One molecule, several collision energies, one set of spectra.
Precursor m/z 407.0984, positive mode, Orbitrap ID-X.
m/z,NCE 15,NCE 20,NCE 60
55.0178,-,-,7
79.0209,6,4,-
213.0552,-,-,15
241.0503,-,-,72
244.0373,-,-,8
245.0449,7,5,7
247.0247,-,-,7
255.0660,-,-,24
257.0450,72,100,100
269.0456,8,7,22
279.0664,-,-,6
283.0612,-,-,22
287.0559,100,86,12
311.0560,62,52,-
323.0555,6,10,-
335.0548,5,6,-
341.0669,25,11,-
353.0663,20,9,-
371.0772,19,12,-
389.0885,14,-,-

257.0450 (C14H9O5+) becomes the base peak at high energy, while 287.0559 (C15H11O6+) holds that role at low energy.
Adduct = [M+H]+
Fragments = 389.0885 C19H17O9+; 371.0772 C19H15O8+; 353.0663 C19H13O7+; 341.0669 C18H13O7+; 311.0560 C17H11O6+; 287.0559 C15H11O6+; 283.0612 C16H11O5+; 269.0456 C15H9O5+
Formula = C19H18O10
Name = Lancerin
Smiles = O=c1c2cc(O)ccc2oc2c(C3OC(CO)C(O)C(O)C3O)c(O)cc(O)c12
Reported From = Polygala tenuifolia, Polygala caudata, Tripterospermum lanceolatum and 1 more
